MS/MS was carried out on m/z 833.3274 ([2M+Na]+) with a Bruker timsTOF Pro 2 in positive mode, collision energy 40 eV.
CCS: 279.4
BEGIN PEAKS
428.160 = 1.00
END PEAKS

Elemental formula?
C23H23N3O4
